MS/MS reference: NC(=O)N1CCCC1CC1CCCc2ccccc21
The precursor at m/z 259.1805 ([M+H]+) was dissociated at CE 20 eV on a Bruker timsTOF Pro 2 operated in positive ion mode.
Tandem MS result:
{70.066, 8.9} [C4H8N+]; {98.060, 15.3} [C5H8NO+]; {113.071, 21.8} [C5H9N2O+]; {129.103, 8.6} [C6H13N2O+]; {131.086, 35.9} [C10H11+]
{216.175, 21.5} [C15H22N+]; {242.154, 11.8} [C16H20NO+]; {259.181, 100.0} [C16H23N2O+]
Ion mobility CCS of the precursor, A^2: 160.9
